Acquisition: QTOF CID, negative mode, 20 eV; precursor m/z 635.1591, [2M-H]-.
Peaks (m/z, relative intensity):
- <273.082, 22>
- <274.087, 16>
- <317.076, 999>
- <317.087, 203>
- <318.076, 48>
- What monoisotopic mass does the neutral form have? 318.0827
- Best-fit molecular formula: C13H13F3N2O4
- Assigned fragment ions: 317.076 C13H12F3N2O4-
